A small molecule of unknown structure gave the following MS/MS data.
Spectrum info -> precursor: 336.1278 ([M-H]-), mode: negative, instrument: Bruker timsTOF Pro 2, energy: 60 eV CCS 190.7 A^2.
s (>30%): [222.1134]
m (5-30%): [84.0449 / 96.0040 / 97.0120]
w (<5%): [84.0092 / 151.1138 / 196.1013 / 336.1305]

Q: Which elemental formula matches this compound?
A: C17H23NO4S
Q: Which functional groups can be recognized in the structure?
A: carboxylic acid; amide; alcohol; thiophene
Q: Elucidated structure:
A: O=C(O)C12CCC(C(=O)NC(CO)Cc3cccs3)(CC1)CC2
